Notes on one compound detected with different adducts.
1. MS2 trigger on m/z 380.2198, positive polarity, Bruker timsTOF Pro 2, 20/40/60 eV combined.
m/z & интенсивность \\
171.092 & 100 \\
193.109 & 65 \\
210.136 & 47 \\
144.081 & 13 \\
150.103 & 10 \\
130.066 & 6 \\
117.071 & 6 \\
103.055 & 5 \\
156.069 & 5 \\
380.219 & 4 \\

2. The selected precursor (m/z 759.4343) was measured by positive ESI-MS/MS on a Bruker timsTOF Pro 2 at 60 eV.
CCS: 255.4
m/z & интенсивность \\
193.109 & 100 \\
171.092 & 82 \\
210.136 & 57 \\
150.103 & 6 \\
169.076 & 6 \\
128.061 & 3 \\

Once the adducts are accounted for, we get 379.2125 from 380.2198 as [M+H]+, 379.2135 from 759.4343 as [2M+H]+.
{"formula": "C20H25N7O", "fragments": "from the [2M+H]+ precursor, 210.136 C9H16N5O+, 193.109 C9H13N4O+, 171.092 C11H11N2+, 169.076 C11H9N2+, 150.103 C8H12N3+", "smiles": "CC(NC(=O)N1CCC(c2nncn2C)CC1)c1ccc(-n2cccn2)cc1"}
